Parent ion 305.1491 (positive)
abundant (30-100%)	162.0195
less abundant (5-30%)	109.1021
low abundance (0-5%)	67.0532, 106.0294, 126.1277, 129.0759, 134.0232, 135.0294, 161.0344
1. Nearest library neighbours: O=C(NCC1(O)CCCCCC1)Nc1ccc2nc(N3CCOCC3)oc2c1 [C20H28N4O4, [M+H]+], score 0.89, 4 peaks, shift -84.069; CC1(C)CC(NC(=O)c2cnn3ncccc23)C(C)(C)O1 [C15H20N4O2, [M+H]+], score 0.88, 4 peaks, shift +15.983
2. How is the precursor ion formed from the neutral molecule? [M+H]+
3. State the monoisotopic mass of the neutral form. 304.1423
4. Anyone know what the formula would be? C16H20N2O4
5. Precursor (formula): C16H21N2O4+
6. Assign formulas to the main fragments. 162.0195 C8H4NO3+; 134.0232 C7H4NO2+; 126.1277 C8H16N+; 109.1021 C8H13+; 106.0294 C6H4NO+
7. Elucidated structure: CC1CCC(O)(CNC(=O)c2cccc3oc(=O)[nH]c23)CC1
8. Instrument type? Bruker timsTOF Pro 2
9. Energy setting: 40 eV
10. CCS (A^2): 171.8
